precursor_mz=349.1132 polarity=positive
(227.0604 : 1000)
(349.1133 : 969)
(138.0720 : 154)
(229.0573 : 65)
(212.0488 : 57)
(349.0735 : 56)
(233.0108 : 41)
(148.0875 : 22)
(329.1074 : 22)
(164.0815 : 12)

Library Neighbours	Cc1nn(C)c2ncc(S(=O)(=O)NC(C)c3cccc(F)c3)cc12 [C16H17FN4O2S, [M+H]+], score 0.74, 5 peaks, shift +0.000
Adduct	[M+H]+
Formula	C16H17FN4O2S
Smiles	Cc1nn(C)c2ncc(S(=O)(=O)NC(C)c3ccc(F)cc3)cc12
Instrument	Bruker timsTOF Pro 2
Collision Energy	20 eV
Ccs	172.8
